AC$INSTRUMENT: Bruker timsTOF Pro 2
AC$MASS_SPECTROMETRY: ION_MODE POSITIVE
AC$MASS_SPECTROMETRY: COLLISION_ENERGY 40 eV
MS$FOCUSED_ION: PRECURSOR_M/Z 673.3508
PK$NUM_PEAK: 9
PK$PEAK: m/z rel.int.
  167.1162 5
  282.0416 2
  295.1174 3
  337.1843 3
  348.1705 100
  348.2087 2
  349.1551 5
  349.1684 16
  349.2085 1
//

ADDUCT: [2M+Na]+
FORMULA: C16H24FN3O3
NAME: N-tert-butyl-2-({[2-(4-fluorophenoxy)ethyl]carbamoyl}(methyl)amino)acetamide
SMILES: CN(CC(=O)NC(C)(C)C)C(=O)NCCOc1ccc(F)cc1
